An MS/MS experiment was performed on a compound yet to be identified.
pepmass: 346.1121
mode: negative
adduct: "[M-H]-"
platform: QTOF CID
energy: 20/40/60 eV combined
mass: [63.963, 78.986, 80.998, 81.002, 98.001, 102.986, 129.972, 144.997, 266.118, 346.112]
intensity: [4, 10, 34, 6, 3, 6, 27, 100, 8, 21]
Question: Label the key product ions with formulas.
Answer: 144.997 C5H5O3S-, 129.972 C4H2O3S-, 78.986 CH3O2S-
Question: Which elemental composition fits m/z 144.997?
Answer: C5H5O3S-
Question: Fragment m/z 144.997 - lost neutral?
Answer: C13H15NO
Question: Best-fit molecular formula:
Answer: C18H21NO4S
Question: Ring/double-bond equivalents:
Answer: 9
Question: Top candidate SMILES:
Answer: c1cccc(C2(CNC(=O)c3ccc(S(C)(=O)=O)o3)CC2(C)C)c1
